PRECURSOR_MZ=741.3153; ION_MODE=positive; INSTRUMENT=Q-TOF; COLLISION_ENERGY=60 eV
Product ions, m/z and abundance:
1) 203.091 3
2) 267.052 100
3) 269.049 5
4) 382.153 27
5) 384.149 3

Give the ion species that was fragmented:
[2M+Na]+
Write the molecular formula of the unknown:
C14H25N5O4S
Assigned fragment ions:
267.052 C8H12N4NaO3S+
Structural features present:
methoxy; sulfonamide; morpholine
Assigned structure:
COCc1nc2n(n1)CCCC2NS(=O)(=O)N1CC(C)OC(C)C1
